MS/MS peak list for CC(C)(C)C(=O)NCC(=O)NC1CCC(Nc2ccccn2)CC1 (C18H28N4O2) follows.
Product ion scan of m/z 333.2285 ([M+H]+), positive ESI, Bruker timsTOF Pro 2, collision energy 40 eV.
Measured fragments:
Tall [above 30% of base peak]:
81.071 95.061 98.097 175.124
Medium [5-30%]:
85.066 114.092 142.087 155.119
CCS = 178.4
